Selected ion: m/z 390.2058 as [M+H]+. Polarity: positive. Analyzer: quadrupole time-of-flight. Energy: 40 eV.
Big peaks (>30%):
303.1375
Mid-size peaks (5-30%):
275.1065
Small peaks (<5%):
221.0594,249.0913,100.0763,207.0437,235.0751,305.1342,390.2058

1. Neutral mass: 389.1982
2. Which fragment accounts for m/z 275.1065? C14H16ClN4+
3. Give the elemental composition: C20H28ClN5O
4. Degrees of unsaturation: 9
5. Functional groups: tertiary amine, benzene ring, piperidine, morpholine, aryl chloride
6. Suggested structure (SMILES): CCn1c(-c2ccccc2Cl)nnc1N1CCCC(CN2CCOCC2)C1
